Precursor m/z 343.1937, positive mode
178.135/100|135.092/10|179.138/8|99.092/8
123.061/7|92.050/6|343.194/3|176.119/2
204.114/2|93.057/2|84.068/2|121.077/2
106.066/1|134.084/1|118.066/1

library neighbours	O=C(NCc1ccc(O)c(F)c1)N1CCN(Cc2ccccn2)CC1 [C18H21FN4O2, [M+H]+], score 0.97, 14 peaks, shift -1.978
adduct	[M+H]+
neutral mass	342.1856
candidate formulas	C21H27ClN2 (+0.4 ppm), C19H23FN4O (+2.4 ppm), C15H28F2O6 (+3.0 ppm), C14H23F5N4 (+6.2 ppm), C12H20F2N10 (+6.9 ppm); 41 CHNOPSFCl formulas within 10 ppm
formula	C19H23FN4O
fragments	123.061 C8H8F+; 99.092 C5H11N2+; 92.050 C6H6N+
smiles	Cc1cc(CNC(=O)N2CCN(Cc3ccccn3)CC2)ccc1F
name	N-[(4-fluoro-3-methylphenyl)methyl]-4-[(pyridin-2-yl)methyl]piperazine-1-carboxamide
instrument	Bruker timsTOF Pro 2
collision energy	stepped 20/40/60 eV
ccs	170.6
